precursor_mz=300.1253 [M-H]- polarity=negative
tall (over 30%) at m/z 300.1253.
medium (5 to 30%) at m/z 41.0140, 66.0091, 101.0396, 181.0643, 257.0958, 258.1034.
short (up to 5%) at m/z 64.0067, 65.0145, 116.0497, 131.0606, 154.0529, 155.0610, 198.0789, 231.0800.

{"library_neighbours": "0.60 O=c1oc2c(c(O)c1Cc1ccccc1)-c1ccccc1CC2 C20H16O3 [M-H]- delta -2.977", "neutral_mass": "301.1327", "candidate_formulas": "C10H16F5N5 (0.0 ppm), C14H20FNO5 (+0.1 ppm), C18H15N5 (-0.6 ppm), C15H21F2NOS (+4.6 ppm); 16 CHNOPSFCl formulas within 5 ppm", "formula": "C18H15N5", "smiles": "Cc1ccc(Nc2cc(-c3ccccc3)nc3ncnn23)cc1", "instrument": "Orbitrap ID-X, MSn scans merged into one pseudo-MS2", "collision_energy": "merged NCE 20/40/60"}
